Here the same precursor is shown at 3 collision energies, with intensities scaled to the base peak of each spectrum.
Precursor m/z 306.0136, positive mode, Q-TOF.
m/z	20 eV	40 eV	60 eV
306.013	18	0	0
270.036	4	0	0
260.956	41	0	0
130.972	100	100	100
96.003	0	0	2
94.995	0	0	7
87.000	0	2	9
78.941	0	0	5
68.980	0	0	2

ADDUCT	[M+H]+
FRAGMENTS	260.956 C8H6ClN2O2S2+, 130.972 C5H4ClS+
FORMULA	C10H12ClN3O2S2
SMILES	CN(C)S(=O)(=O)c1cnn(Cc2ccc(Cl)s2)c1
